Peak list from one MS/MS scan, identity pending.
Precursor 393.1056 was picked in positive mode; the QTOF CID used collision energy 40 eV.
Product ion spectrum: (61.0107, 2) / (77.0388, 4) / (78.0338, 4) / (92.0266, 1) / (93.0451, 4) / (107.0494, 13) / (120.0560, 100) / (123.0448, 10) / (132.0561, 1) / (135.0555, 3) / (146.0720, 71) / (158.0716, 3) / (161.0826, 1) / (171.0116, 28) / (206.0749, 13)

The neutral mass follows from [M+H]+ as 393.1056 - 1.0073 = 392.0983 Da.
186 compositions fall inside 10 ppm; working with C17H20N4O3S2 (+1.6 ppm; RDBE 10).
Sub-formulas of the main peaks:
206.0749 C10H12N3S+, loss of C7H9NO3S
171.0116 C7H7O3S+, loss of C10H14N4S
158.0716 C9H8N3+, loss of C8H13NO3S2
146.0720 C8H8N3+, loss of C9H13NO3S2
120.0560 C6H6N3+, loss of C11H15NO3S2
107.0494 C7H7O+, loss of C10H14N4O2S2
77.0388 C6H5+, loss of C11H16N4O3S2; phenyl
Parts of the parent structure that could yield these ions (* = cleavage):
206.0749 *C(CCSC)c1nnc2ccccn12
171.0116 *S(=O)(=O)c1ccc(OC)cc1
158.0716 *CCC(*)c1nnc2ccccn12
146.0720 *CC(*)c1nnc2ccccn12
Answer: C17H20N4O3S2, COc1ccc(S(=O)(=O)NC(CCSC)c2nnc3ccccn23)cc1
